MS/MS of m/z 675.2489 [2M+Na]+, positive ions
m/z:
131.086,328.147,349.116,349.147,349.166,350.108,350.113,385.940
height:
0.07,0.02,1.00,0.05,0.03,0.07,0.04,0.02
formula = C16H15FN6O
smiles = N(C(=O)c1cccnc1)c1ccc(-c2nnnn2C(C)C)c(F)c1
instrument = Bruker timsTOF Pro 2
collision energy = 40 eV
ccs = 259.4
